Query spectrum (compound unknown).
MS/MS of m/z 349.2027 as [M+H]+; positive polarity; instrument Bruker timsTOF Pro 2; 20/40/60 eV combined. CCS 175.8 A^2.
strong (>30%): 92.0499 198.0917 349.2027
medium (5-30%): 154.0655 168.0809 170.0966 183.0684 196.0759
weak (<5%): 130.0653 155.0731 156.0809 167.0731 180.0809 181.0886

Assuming [M+H]+, what neutral mass results? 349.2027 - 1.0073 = 348.1954 Da.
Tolerance 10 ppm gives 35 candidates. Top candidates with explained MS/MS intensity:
C21H24N4O +1.2 ppm, 100%
C18H25FN4O2 -2.1 ppm, 95%
C19H29N2O2P -3.6 ppm, 95%
C18H28N4OS -8.5 ppm, 95%
The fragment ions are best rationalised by C21H24N4O (delta +1.2 ppm, RDBE 12).
So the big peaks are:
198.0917 C13H12NO+, loss of C8H13N3
196.0759 C13H10NO+, loss of C8H15N3
170.0966 C12H12N+, loss of C9H13N3O
168.0809 C12H10N+, loss of C9H15N3O
92.0499 C6H6N+, loss of C15H19N3O
Bond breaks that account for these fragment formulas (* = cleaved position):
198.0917 *Cc1ccccc1OCc1ccccn1
196.0759 *Cc1ccccc1OCc1ccccn1
92.0499 *Cc1ccccn1
The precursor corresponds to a C21H24N4O species with structure Cn1cc(C2CCCN2Cc2ccccc2OCc2ccccn2)cn1.
